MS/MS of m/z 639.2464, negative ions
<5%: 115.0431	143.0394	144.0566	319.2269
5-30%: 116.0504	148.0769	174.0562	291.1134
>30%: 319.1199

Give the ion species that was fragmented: [2M-H]-. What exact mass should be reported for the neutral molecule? 320.1273. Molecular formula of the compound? C18H16N4O2. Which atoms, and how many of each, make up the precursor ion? C36H31N8O4-. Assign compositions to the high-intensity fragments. 319.1199 C18H15N4O2-; 174.0562 C10H8NO2-; 148.0769 C9H10NO-; 144.0566 C8H6N3-; 116.0504 C8H6N-. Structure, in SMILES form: O=C(c1ccc(-n2ccnn2)cc1)N1CCCc2cccc(O)c21. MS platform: Bruker timsTOF Pro 2. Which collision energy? 20/40/60 eV combined. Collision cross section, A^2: 243.8.
